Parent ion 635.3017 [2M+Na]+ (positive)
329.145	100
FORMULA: C14H21F3N2O2
GROUPS: urea; trifluoromethyl
SMILES: O=C(NC1CCCC(C(F)(F)F)C1)NC1CC2CCC1O2
INSTRUMENT: Bruker timsTOF Pro 2
COLLISION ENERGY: 60 eV
CCS: 237.1
